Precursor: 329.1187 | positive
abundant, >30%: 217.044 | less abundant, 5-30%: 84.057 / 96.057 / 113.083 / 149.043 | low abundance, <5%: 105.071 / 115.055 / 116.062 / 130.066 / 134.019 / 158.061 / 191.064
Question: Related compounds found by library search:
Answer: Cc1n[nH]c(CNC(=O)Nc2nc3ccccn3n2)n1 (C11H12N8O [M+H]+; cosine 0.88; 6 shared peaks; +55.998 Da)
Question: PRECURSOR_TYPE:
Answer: [M+H]+
Question: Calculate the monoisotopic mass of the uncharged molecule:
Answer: 328.1106
Question: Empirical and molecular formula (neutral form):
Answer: C15H16N6OS
Question: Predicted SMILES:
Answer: Cc1ccccc1-c1cnc(NC(=O)NCc2ncnn2C)s1
Question: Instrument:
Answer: Bruker timsTOF Pro 2
Question: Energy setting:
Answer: 40 eV
Question: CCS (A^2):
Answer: 180.6
